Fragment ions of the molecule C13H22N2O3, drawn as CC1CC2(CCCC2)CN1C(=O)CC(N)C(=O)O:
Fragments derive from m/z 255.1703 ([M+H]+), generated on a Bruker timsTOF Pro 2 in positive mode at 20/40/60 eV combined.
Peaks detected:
{"mz": [79.0552,81.0708,123.1175,140.1441,166.1234,209.1656,238.1446,255.1710],
 "y": [10,41,17,19,100,62,15,88]}
Ion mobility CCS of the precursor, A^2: 160.6
